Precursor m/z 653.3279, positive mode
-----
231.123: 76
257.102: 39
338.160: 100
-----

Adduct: [2M+Na]+
Formula: C16H21N5O2
Name: N-{[(2R,5S)-5-(3-cyclopropyl-1H-1,2,4-triazol-5-yl)oxolan-2-yl]methyl}-3-methyl-1H-pyrrole-2-carboxamide
Smiles: Cc1cc[nH]c1C(=O)NCC1CCC(c2nc(C3CC3)n[nH]2)O1
Instrument: Bruker timsTOF Pro 2
Collision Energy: 60 eV
Ccs: 239.8
